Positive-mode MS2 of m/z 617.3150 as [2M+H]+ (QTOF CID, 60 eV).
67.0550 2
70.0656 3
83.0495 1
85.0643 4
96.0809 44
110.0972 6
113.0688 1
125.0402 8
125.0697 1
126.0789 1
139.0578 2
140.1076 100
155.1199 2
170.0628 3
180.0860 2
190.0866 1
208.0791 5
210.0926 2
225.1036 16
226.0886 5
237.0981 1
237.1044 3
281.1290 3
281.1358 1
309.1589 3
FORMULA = C16H21FN2O3
GROUPS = amide, secondary amine, benzene ring, aryl fluoride
SMILES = C1(NC2CCOCC2)CN(C(=O)COc2ccccc2F)C1
